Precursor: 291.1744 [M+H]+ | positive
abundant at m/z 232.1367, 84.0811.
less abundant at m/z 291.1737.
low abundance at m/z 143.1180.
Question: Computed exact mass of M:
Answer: 290.1664
Question: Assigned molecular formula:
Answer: C13H26N2O3S
Question: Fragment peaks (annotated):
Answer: 232.1367 C11H22NO2S+, 84.0811 C5H10N+
Question: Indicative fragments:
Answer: 84.0811 = tetrahydropyridinium (piperidine type)
Question: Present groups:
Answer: amide; sulfonamide; piperidine
Question: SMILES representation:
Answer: CNC(=O)C1CCCCN1S(=O)(=O)CCC(C)(C)C
Question: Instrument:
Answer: Bruker timsTOF Pro 2
Question: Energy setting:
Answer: 20 eV
Question: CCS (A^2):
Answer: 170.3
